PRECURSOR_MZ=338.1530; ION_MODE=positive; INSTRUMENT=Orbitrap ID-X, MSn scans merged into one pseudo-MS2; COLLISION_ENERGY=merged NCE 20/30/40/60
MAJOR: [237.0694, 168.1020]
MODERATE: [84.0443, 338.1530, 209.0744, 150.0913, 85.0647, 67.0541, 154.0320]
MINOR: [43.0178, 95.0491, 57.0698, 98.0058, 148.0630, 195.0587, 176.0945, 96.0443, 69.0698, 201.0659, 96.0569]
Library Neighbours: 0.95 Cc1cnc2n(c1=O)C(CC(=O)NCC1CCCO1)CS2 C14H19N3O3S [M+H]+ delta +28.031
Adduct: [M+H]+
Formula: C16H23N3O3S
Precursor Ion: C16H24N3O3S+
Groups: amide; thioether; pyrimidine
Smiles: CC(C)c1cc(=O)n2c(n1)SCC2CC(=O)NCC1CCCO1
